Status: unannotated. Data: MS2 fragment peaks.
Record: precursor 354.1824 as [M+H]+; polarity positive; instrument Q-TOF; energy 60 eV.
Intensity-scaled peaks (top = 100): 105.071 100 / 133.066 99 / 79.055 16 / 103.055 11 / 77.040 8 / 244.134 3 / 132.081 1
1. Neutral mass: 353.1739
2. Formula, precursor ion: C20H24N3O3+
3. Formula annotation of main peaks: 133.066 C9H9O+; 105.071 C8H9+; 103.055 C8H7+; 79.055 C6H7+; 77.040 C6H5+
4. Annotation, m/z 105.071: C8H9+
5. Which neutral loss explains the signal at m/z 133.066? C11H15N3O2
6. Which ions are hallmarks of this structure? 77.040 = phenyl
7. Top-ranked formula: C20H23N3O3
8. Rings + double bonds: 11
9. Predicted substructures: amide, phenol, benzene ring, pyridine, piperidine
10. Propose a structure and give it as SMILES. C1(C(=O)Nc2ncccc2O)CCCCN1C(=O)c1cc(C)cc(C)c1
11. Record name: 1-(3,5-dimethylbenzoyl)-N-(3-hydroxypyridin-2-yl)piperidine-2-carboxamide
